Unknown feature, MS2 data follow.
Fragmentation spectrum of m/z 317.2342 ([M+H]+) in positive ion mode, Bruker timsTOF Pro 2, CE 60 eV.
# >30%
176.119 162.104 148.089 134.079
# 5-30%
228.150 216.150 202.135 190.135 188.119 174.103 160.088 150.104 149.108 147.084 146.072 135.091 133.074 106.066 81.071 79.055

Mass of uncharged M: 316.2263
The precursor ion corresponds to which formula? C18H29N4O+
What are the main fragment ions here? 188.119 C11H14N3+, 176.119 C10H14N3+, 162.104 C9H12N3+, 150.104 C8H12N3+, 148.089 C8H10N3+
How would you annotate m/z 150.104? C8H12N3+
Going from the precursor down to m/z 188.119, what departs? C7H15NO
Elemental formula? C18H28N4O
Sum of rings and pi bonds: 7
Substructures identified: amide; aniline nitrogen; piperidine; pyrimidine
Annotated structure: CC(C)(CC1CCCN(c2ncnc3c2CCCC3)C1)C(N)=O
